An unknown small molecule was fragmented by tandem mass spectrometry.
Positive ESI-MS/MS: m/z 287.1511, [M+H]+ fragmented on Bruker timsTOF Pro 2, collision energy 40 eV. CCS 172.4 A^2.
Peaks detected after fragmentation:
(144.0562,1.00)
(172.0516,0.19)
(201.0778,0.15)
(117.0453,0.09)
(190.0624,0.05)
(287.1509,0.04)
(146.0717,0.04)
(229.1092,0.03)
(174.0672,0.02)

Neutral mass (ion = [M+H]+): 287.1511 - 1.0073 = 286.1438 Da.
A 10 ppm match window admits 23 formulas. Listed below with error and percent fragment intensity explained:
C13H23N2O3P -2.8 ppm, 94%
C15H18N4O2 +3.0 ppm, 100%
C14H23ClN2O2 -3.4 ppm, 94%
C8H15FN10O +8.4 ppm, 97%
In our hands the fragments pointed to C15H18N4O2: +3.0 ppm, RDBE 9.
Main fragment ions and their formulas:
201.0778 C10H9N4O+, loss of C5H10O
172.0516 C9H6N3O+, loss of C6H13NO
146.0717 C8H8N3+, loss of C7H11NO2
144.0562 C8H6N3+, loss of C7H13NO2
117.0453 C7H5N2+, loss of C8H14N2O2
The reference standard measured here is 4-[2-(1H-imidazol-2-yl)pyridine-4-carbonyl]-3-methyl-1,4-oxazepane, C15H18N4O2, CC1COCCCN1C(=O)c1ccnc(-c2ncc[nH]2)c1.
